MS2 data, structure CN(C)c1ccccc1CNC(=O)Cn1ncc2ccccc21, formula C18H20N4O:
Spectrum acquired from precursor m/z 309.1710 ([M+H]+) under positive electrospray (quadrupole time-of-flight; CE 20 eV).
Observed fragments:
strong (>30%): 134.0970 [C9H12N+] 188.0827 [C10H10N3O+] 309.1716 [C18H21N4O+]
medium (5-30%): 122.0970 [C8H12N+] 131.0611 [C8H7N2+]
